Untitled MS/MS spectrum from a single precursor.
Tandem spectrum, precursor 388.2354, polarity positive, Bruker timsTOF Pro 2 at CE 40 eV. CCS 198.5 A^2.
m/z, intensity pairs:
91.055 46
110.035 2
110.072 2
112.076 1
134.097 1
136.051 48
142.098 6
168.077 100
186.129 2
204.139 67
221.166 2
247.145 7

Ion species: [M+H]+. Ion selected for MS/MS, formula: C20H30N5O3+. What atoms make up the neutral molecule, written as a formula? C20H29N5O3. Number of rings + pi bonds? 9. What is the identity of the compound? 1-[1-benzyl-4-(hydroxymethyl)piperidin-3-yl]-3-[1-(2-methoxyethyl)-1H-pyrazol-3-yl]urea. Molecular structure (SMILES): COCCn1ccc(NC(=O)NC2CN(Cc3ccccc3)CCC2CO)n1.
